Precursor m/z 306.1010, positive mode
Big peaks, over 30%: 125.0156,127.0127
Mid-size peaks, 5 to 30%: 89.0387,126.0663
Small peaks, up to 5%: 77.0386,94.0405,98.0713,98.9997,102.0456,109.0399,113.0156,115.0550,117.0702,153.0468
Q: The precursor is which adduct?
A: [M+H]+
Q: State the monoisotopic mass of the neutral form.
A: 305.0931
Q: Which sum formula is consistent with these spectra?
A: C15H16ClN3O2
Q: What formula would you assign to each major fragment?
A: 126.0663 C5H8N3O+, 125.0156 C7H6Cl+, 98.0713 C4H8N3+
Q: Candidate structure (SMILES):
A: Cn1ccnc(NC(=O)C(C)(C)c2cccc(Cl)c2)c1=O
Q: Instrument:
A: Bruker timsTOF Pro 2
Q: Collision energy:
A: 60 eV
Q: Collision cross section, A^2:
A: 171.6
